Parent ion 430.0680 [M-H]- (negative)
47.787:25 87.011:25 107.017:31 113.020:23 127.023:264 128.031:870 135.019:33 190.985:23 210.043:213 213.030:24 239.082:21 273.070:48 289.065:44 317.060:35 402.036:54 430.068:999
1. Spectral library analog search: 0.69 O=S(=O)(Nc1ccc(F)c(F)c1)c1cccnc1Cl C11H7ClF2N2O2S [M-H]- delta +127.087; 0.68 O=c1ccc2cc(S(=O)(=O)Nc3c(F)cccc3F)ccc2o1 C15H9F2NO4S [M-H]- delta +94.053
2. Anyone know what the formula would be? C20H15F2N3O4S
3. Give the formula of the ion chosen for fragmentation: C20H14F2N3O4S-
4. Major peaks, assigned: 402.036 C18H10F2N3O4S-, 317.060 C15H13N2O4S-, 289.065 C14H13N2O3S-, 135.019 C6H3N2O2-, 128.031 C6H4F2N-
5. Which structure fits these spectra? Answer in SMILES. n1cccc2c1N(CC)C(=O)c1cc(S(=O)(=O)Nc3cc(F)ccc3F)ccc1O2
6. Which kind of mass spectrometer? Orbitrap ID-X
7. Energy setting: stepped or merged NCE 20/60
